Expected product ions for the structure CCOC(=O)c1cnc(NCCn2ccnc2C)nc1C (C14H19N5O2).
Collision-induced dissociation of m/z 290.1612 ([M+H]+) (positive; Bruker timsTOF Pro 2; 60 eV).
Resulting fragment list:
134.0716[999] 162.0665[905] 180.0771[505] 107.0607[364] 94.0292[322] 83.0609[163] 80.0500[150] 135.0556[149] 93.0454[146] 121.0402[137]
69.0453[136] 136.0873[87] 95.0244[78] 112.0396[65]
